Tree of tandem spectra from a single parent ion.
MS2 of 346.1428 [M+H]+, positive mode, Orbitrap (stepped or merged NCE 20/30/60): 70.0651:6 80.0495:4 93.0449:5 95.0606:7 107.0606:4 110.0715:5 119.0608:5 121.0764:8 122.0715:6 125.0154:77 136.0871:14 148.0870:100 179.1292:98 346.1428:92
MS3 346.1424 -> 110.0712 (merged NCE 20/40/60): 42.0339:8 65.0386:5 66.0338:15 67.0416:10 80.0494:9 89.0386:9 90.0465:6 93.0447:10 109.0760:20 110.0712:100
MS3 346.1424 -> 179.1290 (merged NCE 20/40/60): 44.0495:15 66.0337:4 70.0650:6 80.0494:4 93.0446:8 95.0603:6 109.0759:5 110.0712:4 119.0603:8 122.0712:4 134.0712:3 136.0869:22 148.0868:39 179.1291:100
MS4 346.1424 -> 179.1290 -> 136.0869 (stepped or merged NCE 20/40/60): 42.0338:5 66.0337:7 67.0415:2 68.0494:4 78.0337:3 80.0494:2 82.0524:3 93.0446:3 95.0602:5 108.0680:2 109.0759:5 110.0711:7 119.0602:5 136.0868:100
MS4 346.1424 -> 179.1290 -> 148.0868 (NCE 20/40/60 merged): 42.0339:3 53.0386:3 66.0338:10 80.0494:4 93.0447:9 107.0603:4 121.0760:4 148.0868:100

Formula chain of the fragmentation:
C17H21ClN5O+ -(C12H13ClN2O)-> C5H8N3+
C17H21ClN5O+ -(C8H6ClNO)-> C9H15N4+ -(C2H5N)-> C7H10N3+
C17H21ClN5O+ -(C8H6ClNO)-> C9H15N4+ -(CH5N)-> C8H10N3+
Formula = C17H20ClN5O
Smiles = Cc1ccc(N2CC(N(C)C(=O)NCc3ccc(Cl)cc3)C2)nn1
